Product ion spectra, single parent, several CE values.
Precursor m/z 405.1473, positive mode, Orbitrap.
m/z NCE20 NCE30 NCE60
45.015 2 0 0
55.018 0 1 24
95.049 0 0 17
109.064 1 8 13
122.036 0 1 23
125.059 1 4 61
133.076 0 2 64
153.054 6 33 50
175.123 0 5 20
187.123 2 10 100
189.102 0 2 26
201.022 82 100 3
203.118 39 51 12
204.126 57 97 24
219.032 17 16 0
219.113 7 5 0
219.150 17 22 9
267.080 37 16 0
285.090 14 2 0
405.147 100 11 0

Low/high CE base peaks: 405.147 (C20H25N2O5S+) / 187.123 (C12H15N2+).
Question: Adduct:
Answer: [M+H]+
Question: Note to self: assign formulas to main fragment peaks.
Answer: 267.080 C12H15N2O3S+; 204.126 C12H16N2O+; 203.118 C12H15N2O+; 201.022 C8H9O4S+; 189.102 C11H13N2O+; 187.123 C12H15N2+; 175.123 C11H15N2+; 133.076 C8H9N2+
Question: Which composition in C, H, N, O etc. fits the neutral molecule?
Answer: C20H24N2O5S
Question: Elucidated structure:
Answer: COc1ccc(S(=O)(=O)Nc2ccc(C)c(N3CCCCC3=O)c2)c(OC)c1
